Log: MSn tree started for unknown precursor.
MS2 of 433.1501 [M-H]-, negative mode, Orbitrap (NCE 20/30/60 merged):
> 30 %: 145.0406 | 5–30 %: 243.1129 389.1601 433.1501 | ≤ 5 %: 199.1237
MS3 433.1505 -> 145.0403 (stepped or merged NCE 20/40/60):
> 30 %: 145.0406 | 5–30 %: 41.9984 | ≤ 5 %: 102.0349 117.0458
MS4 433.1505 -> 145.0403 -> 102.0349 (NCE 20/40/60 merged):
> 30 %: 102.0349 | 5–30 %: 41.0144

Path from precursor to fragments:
C23H21N4O5- -(C15H16N2O4)-> C8H5N2O- -(CHNO)-> C7H4N-
Q: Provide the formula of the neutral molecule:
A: C23H22N4O5
Q: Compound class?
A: Benzodiazines
Q: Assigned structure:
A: CC1(C)NC2N(C1=O)c1ccccc1C2(O)CC(C(=O)O)n1cnc2ccccc2c1=O
Q: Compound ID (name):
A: Tryptoquivaline Q
